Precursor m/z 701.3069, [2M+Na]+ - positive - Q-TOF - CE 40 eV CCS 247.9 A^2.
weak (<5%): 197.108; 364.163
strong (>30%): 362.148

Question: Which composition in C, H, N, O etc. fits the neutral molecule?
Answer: C19H21N3O3
Question: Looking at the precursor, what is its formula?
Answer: C38H42N6NaO6+
Question: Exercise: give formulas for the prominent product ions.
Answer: 362.148 C19H21N3NaO3+
Question: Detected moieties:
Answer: ester; lactam; benzene ring; pyrazole
Question: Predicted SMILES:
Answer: O=C1CCC(C(=O)OCc2nn(-c3ccccc3)c3c2CCC3)CN1
